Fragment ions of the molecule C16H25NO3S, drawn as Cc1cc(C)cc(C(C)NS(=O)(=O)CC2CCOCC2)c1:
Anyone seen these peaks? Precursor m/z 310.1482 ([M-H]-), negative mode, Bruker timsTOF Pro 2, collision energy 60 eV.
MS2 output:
strong (>30%): 63.964 64.972 77.967
medium (5-30%): 77.979 78.975 79.981 163.042
weak (<5%): 105.072 130.066 146.097 194.062 194.066
